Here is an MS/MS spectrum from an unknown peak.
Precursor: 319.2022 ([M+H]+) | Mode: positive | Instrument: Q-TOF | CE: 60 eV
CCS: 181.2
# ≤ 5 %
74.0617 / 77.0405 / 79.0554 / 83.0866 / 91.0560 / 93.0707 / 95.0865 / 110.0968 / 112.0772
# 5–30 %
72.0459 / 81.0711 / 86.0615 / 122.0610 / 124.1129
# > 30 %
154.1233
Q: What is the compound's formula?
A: C18H26N2O3
Q: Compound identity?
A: N-(4-methoxyphenyl)-3-(octahydro-2H-1,4-benzoxazin-4-yl)propanamide
Q: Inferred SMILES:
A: c1(NC(=O)CCN2CCOC3CCCCC32)ccc(OC)cc1
